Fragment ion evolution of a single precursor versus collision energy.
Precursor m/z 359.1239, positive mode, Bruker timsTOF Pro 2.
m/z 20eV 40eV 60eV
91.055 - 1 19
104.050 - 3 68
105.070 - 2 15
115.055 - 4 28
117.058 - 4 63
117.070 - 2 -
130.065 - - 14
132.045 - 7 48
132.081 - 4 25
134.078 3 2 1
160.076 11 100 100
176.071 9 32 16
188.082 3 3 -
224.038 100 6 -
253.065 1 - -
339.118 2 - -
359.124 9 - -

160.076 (C10H10NO+) becomes the base peak at high energy, while 224.038 (C10H10NO3S+) holds that role at low energy.
ADDUCT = [M+H]+
FRAGMENTS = 224.038 C10H10NO3S+; 160.076 C10H10NO+; 132.081 C9H10N+; 132.045 C8H6NO+; 130.065 C9H8N+; 117.058 C8H7N+; 115.055 C9H7+; 104.050 C7H6N+
FORMULA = C16H20F2N2O3S
SMILES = CC1CN(S(=O)(=O)c2ccc(N3CCCC3=O)cc2)CCC1(F)F
